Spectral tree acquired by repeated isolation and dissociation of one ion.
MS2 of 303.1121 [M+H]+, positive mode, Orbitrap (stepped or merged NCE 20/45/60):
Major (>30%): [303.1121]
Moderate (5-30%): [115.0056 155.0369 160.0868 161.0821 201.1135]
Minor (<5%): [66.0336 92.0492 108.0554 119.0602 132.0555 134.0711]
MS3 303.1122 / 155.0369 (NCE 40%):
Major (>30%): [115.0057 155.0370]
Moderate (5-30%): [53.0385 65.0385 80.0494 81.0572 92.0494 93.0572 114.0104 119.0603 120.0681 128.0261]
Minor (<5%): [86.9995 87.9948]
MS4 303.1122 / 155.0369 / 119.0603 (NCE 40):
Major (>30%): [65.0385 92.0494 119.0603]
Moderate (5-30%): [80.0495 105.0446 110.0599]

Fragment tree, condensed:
C14H16ClN6+, minus C7H8N4 gives C7H8ClN2+, minus ClH gives C7H7N2+
Q: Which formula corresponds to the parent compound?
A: C14H15ClN6
Q: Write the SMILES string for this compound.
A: Clc1cnn(CC2CN(c3cc(C)nc4ccnn34)C2)c1
Q: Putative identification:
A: 4-chloro-1-[(1-{5-methylpyrazolo[1,5-a]pyrimidin-7-yl}azetidin-3-yl)methyl]-1H-pyrazole
